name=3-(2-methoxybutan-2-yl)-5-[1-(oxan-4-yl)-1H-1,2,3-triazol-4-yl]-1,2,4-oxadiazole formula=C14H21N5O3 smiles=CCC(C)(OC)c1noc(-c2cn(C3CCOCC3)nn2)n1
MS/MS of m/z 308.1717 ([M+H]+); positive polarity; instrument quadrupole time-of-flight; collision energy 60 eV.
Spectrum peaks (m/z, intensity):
30-100% | 87.0809
5-30% | 82.0529 82.0668
0-5% | 85.0660 96.0204 106.0661 117.0569 146.0991
